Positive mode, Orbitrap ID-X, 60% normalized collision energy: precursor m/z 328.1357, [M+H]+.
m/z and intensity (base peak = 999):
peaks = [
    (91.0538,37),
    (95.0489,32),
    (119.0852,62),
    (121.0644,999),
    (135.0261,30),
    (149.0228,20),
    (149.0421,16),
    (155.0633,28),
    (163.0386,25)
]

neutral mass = 327.1293
formula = C19H21NO2S
smiles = CCc1ccc(C2SCC(=O)N2Cc2ccc(OC)cc2)cc1
